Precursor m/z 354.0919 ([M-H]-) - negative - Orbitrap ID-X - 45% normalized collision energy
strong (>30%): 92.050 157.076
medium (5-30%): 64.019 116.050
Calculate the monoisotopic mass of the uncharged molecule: 355.0991. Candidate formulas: C9H19FN7O3PS (0.0 ppm), C18H17N3O3S (+0.3 ppm), C12H18N7O2PS (+3.2 ppm), C15H24ClF2NS2 (-4.2 ppm); 48 CHNOPSFCl formulas within 5 ppm. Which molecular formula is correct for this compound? C18H17N3O3S. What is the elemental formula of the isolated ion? C18H16N3O3S-. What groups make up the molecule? amide; sulfonamide; benzene ring; pyrazole. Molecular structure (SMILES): Cc1ccc(S(=O)(=O)NC(=O)c2cc(C)n(-c3ccccc3)n2)cc1.
